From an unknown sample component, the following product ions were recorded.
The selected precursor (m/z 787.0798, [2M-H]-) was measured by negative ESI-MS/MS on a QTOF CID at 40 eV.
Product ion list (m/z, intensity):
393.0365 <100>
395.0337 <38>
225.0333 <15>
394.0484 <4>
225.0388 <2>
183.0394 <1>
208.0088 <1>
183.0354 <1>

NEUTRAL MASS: 394.0444
PRECURSOR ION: C34H19Cl2F6N8O4-
FORMULA: C17H10ClF3N4O2
GROUPS: nitrile; benzene ring; aryl fluoride; aryl chloride
SMILES: c1(NCc2ccc(F)c(C#N)c2Cl)nnc(-c2cccc(OC(F)F)c2)o1
